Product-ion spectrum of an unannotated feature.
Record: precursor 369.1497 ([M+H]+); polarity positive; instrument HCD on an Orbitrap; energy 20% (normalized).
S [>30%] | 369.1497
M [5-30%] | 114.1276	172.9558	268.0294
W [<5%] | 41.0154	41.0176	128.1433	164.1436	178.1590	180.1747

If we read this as [M+H]+, the neutral should be 369.1497 - 1.0073 = 368.1424 Da.
Mass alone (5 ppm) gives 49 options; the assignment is C19H26Cl2N2O, error +0.6 ppm, RDBE 7.
Reading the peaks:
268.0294 C13H12Cl2NO+, loss of C6H15N
172.9558 C7H3Cl2O+, loss of C12H24N2
114.1276 C7H16N+, loss of C12H11Cl2NO
Putative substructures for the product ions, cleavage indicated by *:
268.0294 *CC1C(C*)C1CNC(=O)c1cc(Cl)cc(Cl)c1
172.9558 *C(=O)c1cc(Cl)cc(Cl)c1
Output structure CC(C)(C)CCN1CC2C(CNC(=O)c3cc(Cl)cc(Cl)c3)C2C1, formula C19H26Cl2N2O.
